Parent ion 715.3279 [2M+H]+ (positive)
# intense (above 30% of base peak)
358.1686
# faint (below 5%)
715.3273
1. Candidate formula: C18H20FN5O2
2. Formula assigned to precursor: C36H41F2N10O4+
3. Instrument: Bruker timsTOF Pro 2
4. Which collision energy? 20 eV
5. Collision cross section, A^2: 245.3
